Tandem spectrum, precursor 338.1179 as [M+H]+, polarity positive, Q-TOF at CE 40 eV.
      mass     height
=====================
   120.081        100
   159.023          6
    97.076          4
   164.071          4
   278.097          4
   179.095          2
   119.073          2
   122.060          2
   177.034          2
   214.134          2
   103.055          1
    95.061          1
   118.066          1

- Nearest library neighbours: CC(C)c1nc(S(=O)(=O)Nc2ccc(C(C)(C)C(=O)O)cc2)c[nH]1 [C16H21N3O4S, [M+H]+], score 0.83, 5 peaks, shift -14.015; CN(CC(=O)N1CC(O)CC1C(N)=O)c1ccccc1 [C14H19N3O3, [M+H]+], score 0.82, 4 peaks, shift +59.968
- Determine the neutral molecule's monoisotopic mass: 337.1096
- Formulas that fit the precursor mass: C17H21Cl2N3 (-1.9 ppm), C15H19N3O4S (+3.0 ppm), C18H15F4NO (+4.9 ppm), C9H22Cl2FN5O3 (+6.7 ppm); 69 CHNOPSFCl formulas within 10 ppm
- Provide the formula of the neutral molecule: C15H19N3O4S
- Assign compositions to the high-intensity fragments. 278.097 C13H16N3O2S+; 164.071 C9H10NO2+; 159.023 C5H7N2O2S+; 120.081 C8H10N+; 97.076 C5H9N2+
- So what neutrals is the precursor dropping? C2H4O2 (acetic acid) to 278.097
- Notes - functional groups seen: carboxylic acid; aniline nitrogen; sulfonamide; benzene ring; imidazole
- 2D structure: Cc1nc(S(=O)(=O)Nc2ccc(C(C)CC(=O)O)cc2)cn1C
